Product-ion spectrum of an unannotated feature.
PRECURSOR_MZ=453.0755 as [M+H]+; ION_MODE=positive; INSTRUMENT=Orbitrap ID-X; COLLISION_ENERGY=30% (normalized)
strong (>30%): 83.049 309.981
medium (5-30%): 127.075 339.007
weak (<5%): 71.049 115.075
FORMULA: C17H19F3N2O5S2
SMILES: Cc1sc(C)c(S(=O)(=O)N2CCC3(CC2)OCCO3)c1-c1cc(C(F)(F)F)on1
